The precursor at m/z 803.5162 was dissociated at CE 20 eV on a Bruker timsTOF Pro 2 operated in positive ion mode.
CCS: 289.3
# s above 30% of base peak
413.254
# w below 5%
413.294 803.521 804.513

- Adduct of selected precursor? [2M+Na]+
- Uncharged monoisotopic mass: 390.2631
- Which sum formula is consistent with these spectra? C21H34N4O3
- Number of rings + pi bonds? 7
